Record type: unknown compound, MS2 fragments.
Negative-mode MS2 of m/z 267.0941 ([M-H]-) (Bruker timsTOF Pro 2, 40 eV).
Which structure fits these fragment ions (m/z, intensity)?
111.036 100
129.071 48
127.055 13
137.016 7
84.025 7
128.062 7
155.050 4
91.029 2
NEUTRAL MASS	268.1012
FRAGMENTS	137.016 C6H2FN2O-; 129.071 C10H9-; 128.062 C10H8-; 127.055 C10H7-; 111.036 C5H4FN2-
FORMULA	C16H13FN2O
GROUPS	amide; benzene ring; pyridine; aryl fluoride
SMILES	c12ccccc1C1C(C2)C1C(=O)Nc1ccc(F)nc1
